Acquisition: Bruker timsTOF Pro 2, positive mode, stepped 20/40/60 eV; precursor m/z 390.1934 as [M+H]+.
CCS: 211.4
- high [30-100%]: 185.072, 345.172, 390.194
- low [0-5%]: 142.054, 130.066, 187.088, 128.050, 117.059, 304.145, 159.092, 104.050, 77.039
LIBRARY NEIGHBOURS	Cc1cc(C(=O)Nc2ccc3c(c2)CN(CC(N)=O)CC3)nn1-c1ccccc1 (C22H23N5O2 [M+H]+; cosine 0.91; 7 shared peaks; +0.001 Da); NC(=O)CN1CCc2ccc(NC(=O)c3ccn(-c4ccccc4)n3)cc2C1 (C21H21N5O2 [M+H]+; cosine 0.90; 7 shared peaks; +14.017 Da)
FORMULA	C22H23N5O2
RDBE	14
GROUPS	amide, tertiary amine, benzene ring, pyrazole
SMILES	Cc1cn(-c2ccccc2)nc1C(=O)Nc1ccc2c(c1)CN(CC(N)=O)CC2
NAME	N-[2-(carbamoylmethyl)-1,2,3,4-tetrahydroisoquinolin-7-yl]-4-methyl-1-phenyl-1H-pyrazole-3-carboxamide
